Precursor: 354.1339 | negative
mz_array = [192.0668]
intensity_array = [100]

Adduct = [M-H]-
Neutral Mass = 355.1420
Candidate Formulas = C12H22F5NO5 (-1.8 ppm), C20H21NO5 (-2.2 ppm), C15H24F3NO3S (-4.9 ppm); 63 CHNOPSFCl formulas within 10 ppm
Formula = C20H21NO5
Groups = carboxylic acid, amide, benzene ring
Smiles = CC(CNC(=O)c1ccc2c(c1)OCCCO2)(C(=O)O)c1ccccc1
Instrument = Bruker timsTOF Pro 2
Collision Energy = stepped 20/40/60 eV
Ccs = 191.5
